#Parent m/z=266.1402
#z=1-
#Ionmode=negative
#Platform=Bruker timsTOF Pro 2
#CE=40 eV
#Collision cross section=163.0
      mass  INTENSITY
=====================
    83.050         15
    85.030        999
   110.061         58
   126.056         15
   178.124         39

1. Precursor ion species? [M-H]-
2. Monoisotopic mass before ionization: 267.1471
3. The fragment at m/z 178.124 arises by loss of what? C3H4O3
4. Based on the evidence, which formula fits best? C14H21NO4
5. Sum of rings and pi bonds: 5
6. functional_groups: carboxylic acid, amide, morpholine
7. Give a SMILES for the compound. O=C(O)C1CC1C(=O)N1CCOC2(CCCCC2)C1
8. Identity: 2-{1-oxa-4-azaspiro[5.5]undecane-4-carbonyl}cyclopropane-1-carboxylic acid
